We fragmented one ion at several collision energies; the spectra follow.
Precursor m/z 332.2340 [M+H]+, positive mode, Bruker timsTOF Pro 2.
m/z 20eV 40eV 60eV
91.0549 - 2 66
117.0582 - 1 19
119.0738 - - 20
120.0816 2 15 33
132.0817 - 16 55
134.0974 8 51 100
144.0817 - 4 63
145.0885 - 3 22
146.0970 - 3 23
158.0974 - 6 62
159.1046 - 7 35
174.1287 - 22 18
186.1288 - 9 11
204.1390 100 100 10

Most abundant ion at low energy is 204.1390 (C13H18NO+); at high energy it is 134.0974 (C9H12N+).
{"fragments": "204.1390 C13H18NO+, 186.1288 C13H16N+, 174.1287 C12H16N+, 159.1046 C11H13N+, 158.0974 C11H12N+, 146.0970 C10H12N+, 144.0817 C10H10N+, 134.0974 C9H12N+", "formula": "C19H29N3O2", "smiles": "CC(Nc1ccccc1CN1CCCC(C(N)=O)C1)C1CCOC1", "name": "1-[(2-{[1-(oxolan-3-yl)ethyl]amino}phenyl)methyl]piperidine-3-carboxamide"}
